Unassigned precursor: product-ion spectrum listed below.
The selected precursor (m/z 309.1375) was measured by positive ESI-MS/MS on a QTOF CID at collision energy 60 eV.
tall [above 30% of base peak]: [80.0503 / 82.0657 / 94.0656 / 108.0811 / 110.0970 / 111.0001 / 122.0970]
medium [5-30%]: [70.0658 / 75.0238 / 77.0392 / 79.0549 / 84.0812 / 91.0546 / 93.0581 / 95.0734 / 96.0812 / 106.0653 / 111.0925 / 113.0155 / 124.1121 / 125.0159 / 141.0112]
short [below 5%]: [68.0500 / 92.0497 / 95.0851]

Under [M+H]+, neutral M equals 309.1375 - 1.0073 = 308.1302 Da.
Searched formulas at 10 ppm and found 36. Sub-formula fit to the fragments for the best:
C12H22FN2O4P +0.3 ppm, 100%
C11H18F2N4O4 +2.0 ppm, 100%
C16H21ClN2O2 +3.5 ppm, 100%
C15H21N2O3P +4.0 ppm, 100%
C14H17FN4O3 +5.7 ppm, 100%
Fragment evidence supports C16H21ClN2O2 and C11H18F2N4O4 equally; accepted formula C16H21ClN2O2 at +3.5 ppm with RDBE 7.
The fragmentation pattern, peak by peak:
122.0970 C8H12N+, loss of C8H10ClNO2
111.0001 C6H4Cl+, loss of C10H18N2O2
110.0970 C7H12N+, loss of C9H10ClNO2
108.0811 C7H10N+, loss of C9H12ClNO2
95.0734 C6H9N+, loss of C10H13ClNO2
94.0656 C6H8N+, loss of C10H14ClNO2
82.0657 C5H8N+, loss of C11H14ClNO2
80.0503 C5H6N+, loss of C11H16ClNO2
77.0392 C6H5+, loss of C10H17ClN2O2; phenyl
Here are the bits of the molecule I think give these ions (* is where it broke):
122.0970 *CC1CCN(C2CC2)C1
111.0001 *c1ccc(Cl)cc1
110.0970 *C1CCN(C2CC2)C1
108.0811 *C1CCN(C2CC2)C1
Candidate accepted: O=C(COc1ccc(Cl)cc1)NCC1CCN(C2CC2)C1, C16H21ClN2O2.
